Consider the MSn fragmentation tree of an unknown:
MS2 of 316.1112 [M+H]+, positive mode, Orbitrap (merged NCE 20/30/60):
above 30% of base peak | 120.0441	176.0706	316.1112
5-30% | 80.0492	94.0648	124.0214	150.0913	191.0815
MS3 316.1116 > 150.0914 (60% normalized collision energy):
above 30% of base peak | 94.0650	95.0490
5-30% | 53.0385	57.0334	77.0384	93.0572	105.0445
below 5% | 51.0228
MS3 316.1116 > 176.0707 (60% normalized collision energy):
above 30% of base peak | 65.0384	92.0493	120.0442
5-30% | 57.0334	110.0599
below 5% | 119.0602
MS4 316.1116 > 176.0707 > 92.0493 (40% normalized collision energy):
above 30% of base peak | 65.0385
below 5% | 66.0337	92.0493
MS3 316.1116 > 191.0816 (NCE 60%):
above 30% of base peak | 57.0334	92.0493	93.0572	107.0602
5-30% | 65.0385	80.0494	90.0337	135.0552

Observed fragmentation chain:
C16H18N3O2S+ -(C7H6N2OS)-> C9H12NO+
C16H18N3O2S+ -(C6H8N2S)-> C10H10NO2+ -(C4H4O2)-> C6H6N+
C16H18N3O2S+ -(C6H7NS)-> C10H11N2O2+
formula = C16H17N3O2S
smiles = CCC(=O)Nc1ccc(C(=O)NN=Cc2sccc2C)cc1
name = N-[4-({2-[(3-methyl-2-thienyl)methylene]hydrazino}carbonyl)phenyl]propanamide
